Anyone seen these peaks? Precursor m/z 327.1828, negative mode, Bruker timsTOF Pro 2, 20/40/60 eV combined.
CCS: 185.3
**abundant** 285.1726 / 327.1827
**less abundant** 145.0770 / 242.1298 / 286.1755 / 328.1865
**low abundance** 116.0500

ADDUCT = [M-H]-
NEUTRAL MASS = 328.1899
PRECURSOR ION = C18H23N4O2-
FRAGMENTS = 285.1726 C16H21N4O-; 242.1298 C14H16N3O-; 145.0770 C9H9N2-; 116.0500 C8H6N-
NEUTRAL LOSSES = C2H2O (ketene) to 285.1726
FORMULA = C18H24N4O2
RDBE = 9
GROUPS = amide; benzene ring; pyrrolidine; imidazole
SMILES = CC(=O)N1CCC(C)(C(=O)NCc2nc3cccc(C)c3n2C)C1
